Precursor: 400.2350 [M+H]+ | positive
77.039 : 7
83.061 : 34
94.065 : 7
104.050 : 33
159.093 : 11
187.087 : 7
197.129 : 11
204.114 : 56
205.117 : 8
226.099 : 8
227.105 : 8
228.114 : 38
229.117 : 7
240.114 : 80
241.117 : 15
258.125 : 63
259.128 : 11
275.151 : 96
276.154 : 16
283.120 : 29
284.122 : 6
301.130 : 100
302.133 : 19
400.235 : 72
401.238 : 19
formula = C21H29N5O3
rdbe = 10
smiles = Cc1c(NC(=O)CCNC(=O)NC2CCCCC2)c(=O)n(-c2ccccc2)n1C
name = 3-[(cyclohexylcarbamoyl)amino]-N-(1,5-dimethyl-3-oxo-2-phenyl-2,3-dihydro-1H-pyrazol-4-yl)propanamide
instrument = Bruker timsTOF Pro 2
collision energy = stepped 20/40/60 eV
ccs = 203.4
